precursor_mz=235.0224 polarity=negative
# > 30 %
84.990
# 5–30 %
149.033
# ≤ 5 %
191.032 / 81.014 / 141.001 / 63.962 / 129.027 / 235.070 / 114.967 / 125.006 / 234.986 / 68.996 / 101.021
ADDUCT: [M-H]-
CANDIDATE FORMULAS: C9H7F3O4 (+0.1 ppm), C6H12Cl2F2N2O (+0.9 ppm), C7H4N6O4 (+1.2 ppm), C7H12N2O3S2 (+3.1 ppm); 12 CHNOPSFCl formulas within 5 ppm
FORMULA: C9H7F3O4
NAME: 2-methoxy-6-(trifluoromethoxy)benzoic acid
SMILES: COc1cccc(OC(F)(F)F)c1C(=O)O
INSTRUMENT: Orbitrap ID-X, MSn scans merged into one pseudo-MS2
COLLISION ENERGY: merged NCE 15/20/40/60
